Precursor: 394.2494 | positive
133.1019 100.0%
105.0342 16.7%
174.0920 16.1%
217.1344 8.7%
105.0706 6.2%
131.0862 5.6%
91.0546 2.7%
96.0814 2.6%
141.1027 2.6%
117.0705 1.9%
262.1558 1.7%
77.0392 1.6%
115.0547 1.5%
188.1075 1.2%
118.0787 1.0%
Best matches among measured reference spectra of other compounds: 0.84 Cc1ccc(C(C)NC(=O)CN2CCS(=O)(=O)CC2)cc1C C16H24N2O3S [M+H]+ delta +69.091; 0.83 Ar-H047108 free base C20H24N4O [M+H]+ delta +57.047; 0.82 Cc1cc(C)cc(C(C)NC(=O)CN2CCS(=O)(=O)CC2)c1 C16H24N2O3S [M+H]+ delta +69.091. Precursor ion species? [M+H]+. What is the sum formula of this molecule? C24H31N3O2. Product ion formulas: 217.1344 C13H17N2O+; 174.0920 C11H12NO+; 133.1019 C10H13+; 131.0862 C10H11+; 105.0706 C8H9+; 105.0342 C7H5O+. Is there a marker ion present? 105.0342 = benzoyl; 91.0546 = benzyl/tropylium. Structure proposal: Cc1ccc(C(C)NC(=O)CN2CCC(NC(=O)c3ccccc3)CC2)cc1C. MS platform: Bruker timsTOF Pro 2. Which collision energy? 40 eV. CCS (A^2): 209.5.
